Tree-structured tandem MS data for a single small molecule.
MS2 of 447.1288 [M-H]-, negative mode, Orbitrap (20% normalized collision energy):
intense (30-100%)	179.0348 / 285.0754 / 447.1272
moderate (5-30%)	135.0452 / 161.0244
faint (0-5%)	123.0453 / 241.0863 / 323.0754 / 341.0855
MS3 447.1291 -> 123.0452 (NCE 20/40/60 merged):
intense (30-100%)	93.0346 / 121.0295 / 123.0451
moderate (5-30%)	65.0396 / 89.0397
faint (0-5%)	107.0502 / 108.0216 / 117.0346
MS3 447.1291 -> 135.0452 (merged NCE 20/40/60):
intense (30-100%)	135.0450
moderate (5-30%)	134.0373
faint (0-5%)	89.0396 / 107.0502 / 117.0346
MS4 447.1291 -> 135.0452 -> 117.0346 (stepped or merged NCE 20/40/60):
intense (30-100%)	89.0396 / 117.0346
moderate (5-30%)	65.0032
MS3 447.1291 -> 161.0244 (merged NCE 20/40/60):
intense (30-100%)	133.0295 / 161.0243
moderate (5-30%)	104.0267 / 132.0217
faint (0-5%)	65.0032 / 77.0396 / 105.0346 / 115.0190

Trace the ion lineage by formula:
C22H23O10- -(C15H16O8)-> C7H7O2-
C22H23O10- -(C14H16O8)-> C8H7O2- -(H2O)-> C8H5O-
C22H23O10- -(C13H18O7)-> C9H5O3-
Proposed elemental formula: C22H24O10
Deduced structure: O=C(C=Cc1ccc(O)c(O)c1)OCc1ccccc1OC1OC(CO)C(O)C(O)C1O
Which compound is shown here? populoside
